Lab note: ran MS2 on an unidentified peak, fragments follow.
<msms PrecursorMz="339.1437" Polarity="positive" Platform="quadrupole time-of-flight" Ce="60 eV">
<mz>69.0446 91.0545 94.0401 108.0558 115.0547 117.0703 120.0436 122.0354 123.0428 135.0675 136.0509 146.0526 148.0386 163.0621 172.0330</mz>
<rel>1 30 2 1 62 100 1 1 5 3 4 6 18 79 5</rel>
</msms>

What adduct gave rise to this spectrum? [M+H]+
Report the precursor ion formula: C16H18F3N4O+
Which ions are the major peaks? 172.0330 C6H4F2N3O+; 163.0621 C7H7N4O+; 146.0526 C5H6F2N3+; 136.0509 C6H6N3O+; 117.0703 C9H9+; 115.0547 C9H7+; 91.0545 C7H7+
Fingerprint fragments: 91.0545 = benzyl/tropylium
Molecular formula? C16H17F3N4O
Can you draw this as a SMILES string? CN(C(=O)Nc1cn(C)nc1C(F)(F)F)C1CCc2ccccc21
What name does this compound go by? 3-(2,3-dihydro-1H-inden-1-yl)-3-methyl-1-[1-methyl-3-(trifluoromethyl)-1H-pyrazol-4-yl]urea
